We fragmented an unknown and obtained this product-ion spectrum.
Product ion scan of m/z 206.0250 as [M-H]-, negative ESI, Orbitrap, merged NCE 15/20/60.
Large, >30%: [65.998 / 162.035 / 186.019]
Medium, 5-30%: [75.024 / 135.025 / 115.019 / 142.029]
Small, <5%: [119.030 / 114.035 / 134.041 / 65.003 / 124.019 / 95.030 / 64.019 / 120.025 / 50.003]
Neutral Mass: 207.0332
Precursor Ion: C10H5FNO3-
Neutral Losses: FH (hydrogen fluoride) to 186.019; CO2 (carbon dioxide) to 162.035
Formula: C10H6FNO3
Rdbe: 8
Groups: carboxylic acid, benzene ring, aryl fluoride
Smiles: C(=O)(O)c1cnoc1-c1ccccc1F
